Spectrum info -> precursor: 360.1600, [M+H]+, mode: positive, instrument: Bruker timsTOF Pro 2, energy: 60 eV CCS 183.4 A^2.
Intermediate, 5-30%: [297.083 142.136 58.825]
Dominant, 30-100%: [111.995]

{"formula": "C18H22ClN5O", "smiles": "Cn1cc(C2C(CNc3ncccc3Cl)CCC(=O)N2C2CC2)cn1"}
